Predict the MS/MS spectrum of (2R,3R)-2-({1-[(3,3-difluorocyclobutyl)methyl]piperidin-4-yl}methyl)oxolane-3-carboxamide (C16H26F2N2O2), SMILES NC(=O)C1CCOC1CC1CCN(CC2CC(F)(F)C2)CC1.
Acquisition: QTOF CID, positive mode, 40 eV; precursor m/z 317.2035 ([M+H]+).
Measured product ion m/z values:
- 82.0656:15
- 85.0450:19
- 86.0603:11
- 94.0661:23
- 114.0721:26
- 134.0783:79
- 160.0938:15
- 186.1096:51
- 188.1246:19
- 212.1254:20
- 214.1409:19
- 272.1820:32
- 300.1770:54
- 317.2032:100
CCS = 170.5
